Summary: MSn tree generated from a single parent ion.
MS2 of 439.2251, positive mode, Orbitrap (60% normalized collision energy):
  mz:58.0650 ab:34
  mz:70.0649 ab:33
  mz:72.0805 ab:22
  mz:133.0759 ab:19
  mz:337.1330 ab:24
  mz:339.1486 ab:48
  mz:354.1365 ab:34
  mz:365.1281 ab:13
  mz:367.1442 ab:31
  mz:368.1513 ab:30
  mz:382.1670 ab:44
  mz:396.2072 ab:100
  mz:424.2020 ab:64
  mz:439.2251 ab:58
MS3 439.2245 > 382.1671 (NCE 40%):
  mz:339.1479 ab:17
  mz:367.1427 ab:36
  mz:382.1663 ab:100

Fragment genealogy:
C26H27N6O+ -(C3H7N)-> C23H20N5O+
ADDUCT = [M+H]+
FORMULA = C26H26N6O
SMILES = COc1ccc(-c2nc3ccc(-c4nc5ccc(N6CCN(C)CC6)cc5[nH]4)cc3[nH]2)cc1
